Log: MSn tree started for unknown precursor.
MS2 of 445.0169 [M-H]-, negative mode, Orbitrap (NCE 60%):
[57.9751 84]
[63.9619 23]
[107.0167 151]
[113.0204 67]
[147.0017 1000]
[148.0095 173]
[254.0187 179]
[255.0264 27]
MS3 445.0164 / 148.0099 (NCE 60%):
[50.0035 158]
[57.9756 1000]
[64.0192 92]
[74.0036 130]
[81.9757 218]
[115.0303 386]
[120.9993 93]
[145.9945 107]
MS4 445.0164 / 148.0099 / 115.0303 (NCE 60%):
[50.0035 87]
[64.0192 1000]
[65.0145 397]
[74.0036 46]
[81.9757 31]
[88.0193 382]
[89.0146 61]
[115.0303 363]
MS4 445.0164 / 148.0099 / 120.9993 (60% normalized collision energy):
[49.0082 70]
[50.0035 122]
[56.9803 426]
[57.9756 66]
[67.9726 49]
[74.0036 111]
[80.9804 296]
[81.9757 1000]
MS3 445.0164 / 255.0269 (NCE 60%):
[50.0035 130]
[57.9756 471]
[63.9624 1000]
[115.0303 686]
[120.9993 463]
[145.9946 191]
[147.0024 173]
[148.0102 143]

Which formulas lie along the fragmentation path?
C17H15F2N2O4S3-, minus C10H11F2O4S2 gives C7H4N2S-, minus HS gives C7H3N2-
C17H15F2N2O4S3-, minus C10H11F2O4S2 gives C7H4N2S-, minus CHN gives C6H3NS-
C17H15F2N2O4S3-, minus C7H4F2O2S gives C10H11N2O2S2-
1. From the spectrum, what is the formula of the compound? C17H16F2N2O4S3
2. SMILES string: CCCS(=O)(=O)c1nc2ccc(NS(=O)(=O)Cc3cc(F)cc(F)c3)cc2s1
3. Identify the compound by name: 1-(3,5-DIFLUOROPHENYL)-N-[2-(PROPANE-1-SULFONYL)-1,3-BENZOTHIAZOL-6-YL]METHANESULFONAMIDE
